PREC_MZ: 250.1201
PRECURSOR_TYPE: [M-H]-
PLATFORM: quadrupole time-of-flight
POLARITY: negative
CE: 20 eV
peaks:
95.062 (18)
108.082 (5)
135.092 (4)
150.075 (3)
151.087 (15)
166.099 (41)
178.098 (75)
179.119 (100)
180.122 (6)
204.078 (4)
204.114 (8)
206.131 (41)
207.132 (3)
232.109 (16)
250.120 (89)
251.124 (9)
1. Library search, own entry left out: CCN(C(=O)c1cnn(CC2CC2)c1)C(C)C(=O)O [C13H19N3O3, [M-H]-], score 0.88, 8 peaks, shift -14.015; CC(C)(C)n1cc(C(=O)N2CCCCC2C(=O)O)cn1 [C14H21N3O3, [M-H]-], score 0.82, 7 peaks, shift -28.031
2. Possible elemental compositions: C12H17N3O3 (+1.5 ppm), C10H19F2N3S (+2.4 ppm), C11H22ClNO3 (-5.8 ppm), C10H14FN7 (-8.3 ppm); 9 CHNOPSFCl formulas within 10 ppm
3. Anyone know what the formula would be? C12H17N3O3
4. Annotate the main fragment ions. 206.131 C11H16N3O-; 178.098 C9H12N3O-; 166.099 C8H12N3O-
5. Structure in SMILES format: CCn1cc(C(=O)N(C2CC2)C(C)C(=O)O)cn1
